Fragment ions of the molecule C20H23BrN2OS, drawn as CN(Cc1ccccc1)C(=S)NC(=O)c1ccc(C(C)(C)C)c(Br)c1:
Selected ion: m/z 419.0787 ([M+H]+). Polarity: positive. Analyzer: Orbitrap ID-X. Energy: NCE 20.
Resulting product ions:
91.054, 100 "C7H7+";
239.007, 14 "C11H12BrO+";
419.080, 11 "C20H24BrN2OS+";
164.053, 9 "C9H10NS+";
182.064, 2
